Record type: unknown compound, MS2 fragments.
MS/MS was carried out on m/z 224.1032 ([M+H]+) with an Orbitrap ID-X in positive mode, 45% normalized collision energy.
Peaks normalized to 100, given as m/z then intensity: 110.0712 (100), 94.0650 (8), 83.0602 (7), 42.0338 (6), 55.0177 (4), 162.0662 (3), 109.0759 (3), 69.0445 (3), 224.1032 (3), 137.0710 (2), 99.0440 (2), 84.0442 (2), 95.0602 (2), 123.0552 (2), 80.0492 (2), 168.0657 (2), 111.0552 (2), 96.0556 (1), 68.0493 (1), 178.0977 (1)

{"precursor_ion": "C10H14N3O3+", "fragments": "110.0712 C5H8N3+, 83.0602 C4H7N2+, 55.0177 C3H3O+, 42.0338 C2H4N+", "formula": "C10H13N3O3", "rdbe": "6", "groups": "carboxylic acid; lactam; pyrazole", "smiles": "Cn1cc(N2CC(C(=O)O)CCC2=O)cn1"}
